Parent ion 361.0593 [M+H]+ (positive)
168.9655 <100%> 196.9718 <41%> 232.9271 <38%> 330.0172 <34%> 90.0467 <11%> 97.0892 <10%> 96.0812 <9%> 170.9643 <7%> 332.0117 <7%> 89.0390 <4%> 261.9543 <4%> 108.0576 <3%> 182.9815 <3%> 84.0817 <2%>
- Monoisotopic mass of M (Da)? 360.0507
- Which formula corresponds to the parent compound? C14H21BrN2O2S
- Candidate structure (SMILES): Cc1ccc(Br)c(S(=O)(=O)N2CCC(CNC)CC2)c1
- Instrument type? Bruker timsTOF Pro 2
- Which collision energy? 40 eV
- Collision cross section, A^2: 169.6
